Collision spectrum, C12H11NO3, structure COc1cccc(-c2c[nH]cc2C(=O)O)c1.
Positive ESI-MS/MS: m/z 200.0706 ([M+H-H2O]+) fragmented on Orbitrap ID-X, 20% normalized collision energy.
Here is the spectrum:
172.0756 10 C11H10NO+
185.0469 7 C11H7NO2+
200.0704 100 C12H10NO2+
